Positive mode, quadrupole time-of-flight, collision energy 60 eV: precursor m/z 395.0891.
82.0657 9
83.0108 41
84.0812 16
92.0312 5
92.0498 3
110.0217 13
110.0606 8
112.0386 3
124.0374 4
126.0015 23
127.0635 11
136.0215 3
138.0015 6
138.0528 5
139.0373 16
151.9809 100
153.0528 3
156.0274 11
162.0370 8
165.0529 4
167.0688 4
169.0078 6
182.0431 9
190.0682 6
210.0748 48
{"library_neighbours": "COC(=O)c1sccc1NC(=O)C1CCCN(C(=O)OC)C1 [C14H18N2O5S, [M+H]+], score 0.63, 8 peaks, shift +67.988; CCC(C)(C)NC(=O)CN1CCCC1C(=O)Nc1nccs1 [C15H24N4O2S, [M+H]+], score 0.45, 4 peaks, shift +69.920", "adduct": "[M+H]+", "candidate_formulas": "C15H17F3N2O5S (+2.0 ppm), C16H10F4N6O2 (+4.3 ppm), C12H17F2N6O3PS (+7.5 ppm); 211 CHNOPSFCl formulas within 10 ppm", "formula": "C15H17F3N2O5S", "fragments": "110.0217 C3H3F3N+; 84.0812 C5H10N+; 83.0108 C2H2F3+", "diagnostic_ions": "84.0812 = tetrahydropyridinium (piperidine type)", "smiles": "COC(=O)c1sccc1NC(=O)C1CCN(C(=O)OCC(F)(F)F)CC1"}
